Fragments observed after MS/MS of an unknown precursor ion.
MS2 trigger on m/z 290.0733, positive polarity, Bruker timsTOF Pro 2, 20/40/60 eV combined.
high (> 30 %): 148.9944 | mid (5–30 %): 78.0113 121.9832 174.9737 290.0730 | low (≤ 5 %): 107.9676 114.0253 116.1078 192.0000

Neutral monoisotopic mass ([M+H]+): 290.0733 - 1.0073 = 289.0660 Da
How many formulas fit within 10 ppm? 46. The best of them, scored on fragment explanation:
C7H17FN3O4PS -0.4 ppm, 100%
C8H17ClFN3O3S -1.0 ppm, 100%
C9H15N5O2S2 -2.4 ppm, 100%
C11H16ClN3O2S +2.9 ppm, 100%
C10H16N3O3PS +3.5 ppm, 100%
Spectrum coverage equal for C11H16ClN3O2S and C9H15N5O2S2. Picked C11H16ClN3O2S, +2.9 ppm, RDBE 5.
Explaining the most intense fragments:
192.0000 C5H7ClN3OS+, loss of C6H10O
174.9737 C5H4ClN2OS+, loss of C6H13NO
148.9944 C4H6ClN2S+, loss of C7H11NO2
116.1078 C6H14NO+, loss of C5H3ClN2OS
Answer: C11H16ClN3O2S, Cc1nsc(NC(=O)NC2(C)CCOCC2)c1Cl
